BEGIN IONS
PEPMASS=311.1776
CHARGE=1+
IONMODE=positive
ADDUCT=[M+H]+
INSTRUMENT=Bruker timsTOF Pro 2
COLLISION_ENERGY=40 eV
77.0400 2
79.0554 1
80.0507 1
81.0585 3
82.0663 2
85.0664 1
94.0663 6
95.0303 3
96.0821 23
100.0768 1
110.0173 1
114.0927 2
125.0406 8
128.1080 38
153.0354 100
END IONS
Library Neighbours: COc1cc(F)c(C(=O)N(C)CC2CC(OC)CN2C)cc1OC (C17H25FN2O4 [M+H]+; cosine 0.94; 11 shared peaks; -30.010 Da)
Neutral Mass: 310.1693
Candidate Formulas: C11H27ClN6S (-1.0 ppm), C14H28FO4P (-1.9 ppm), C16H23FN2O3 (+3.4 ppm); 28 CHNOPSFCl formulas within 10 ppm
Formula: C16H23FN2O3
Fragments: 153.0354 C8H6FO2+; 128.1080 C7H14NO+; 125.0406 C7H6FO+; 96.0821 C6H10N+
Smiles: COc1ccc(C(=O)N(C)CC2CC(OC)CN2C)cc1F
